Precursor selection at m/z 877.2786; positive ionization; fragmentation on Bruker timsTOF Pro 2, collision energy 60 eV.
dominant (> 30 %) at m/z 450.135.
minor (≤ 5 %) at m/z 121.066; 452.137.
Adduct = [2M+Na]+
Neutral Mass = 427.1453
Formula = C23H25NO5S
Fragments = 450.135 C23H25NNaO5S+
Diagnostic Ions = 121.066 = methoxybenzyl
Groups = amide; sulfone; methoxy; benzene ring; furan
Smiles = COc1ccc(CN(C(=O)Cc2coc3ccc(C)cc23)C2CCS(=O)(=O)C2)cc1
Name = N-(1,1-dioxo-1lambda6-thiolan-3-yl)-N-[(4-methoxyphenyl)methyl]-2-(5-methyl-1-benzofuran-3-yl)acetamide
